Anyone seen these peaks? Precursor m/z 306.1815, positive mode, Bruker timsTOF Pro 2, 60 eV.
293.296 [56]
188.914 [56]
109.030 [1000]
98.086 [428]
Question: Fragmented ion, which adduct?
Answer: [M+H]+
Question: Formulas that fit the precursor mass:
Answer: C16H23N3O3 (+0.9 ppm), C11H23F4N3O2 (+5.2 ppm), C14H22F3N3O (+8.9 ppm); 15 CHNOPSFCl formulas within 10 ppm
Question: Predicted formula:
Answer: C16H23N3O3
Question: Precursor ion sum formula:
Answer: C16H24N3O3+
Question: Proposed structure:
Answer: O=C(c1ccoc1C)N1CCN(C(C)C(=O)NC2CC2)CC1
